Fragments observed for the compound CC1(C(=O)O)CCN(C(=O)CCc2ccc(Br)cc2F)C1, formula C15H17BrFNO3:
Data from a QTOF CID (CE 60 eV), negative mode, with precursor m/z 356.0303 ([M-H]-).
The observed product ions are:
78.9180 (100); 128.0713 (14); 143.0379 (6); 144.0450 (7); 223.9718 (3)
Collision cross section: 173.2
